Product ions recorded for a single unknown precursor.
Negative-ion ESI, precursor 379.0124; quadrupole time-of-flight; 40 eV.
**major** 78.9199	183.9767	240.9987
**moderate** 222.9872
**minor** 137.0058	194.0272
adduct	[M-H]-
formula	C16H17BrN2O2S
smiles	Cc1cc(Br)ccc1NC(=O)CNC(=O)CCc1ccsc1
